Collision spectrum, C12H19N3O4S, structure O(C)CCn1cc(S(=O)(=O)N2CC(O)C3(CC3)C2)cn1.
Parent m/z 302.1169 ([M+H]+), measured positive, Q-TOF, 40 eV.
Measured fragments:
189.0331 , 100 [C6H9N2O3S+]
130.9911 , 41 [C3H3N2O2S+]
94.0650 , 21 [C6H8N+]
157.0066 , 11 [C5H5N2O2S+]
159.0222 , 9 [C5H7N2O2S+]
94.0522 , 6 [C5H6N2+]
95.0604 , 6 [C5H7N2+]
86.0603 , 6 [C4H8NO+]
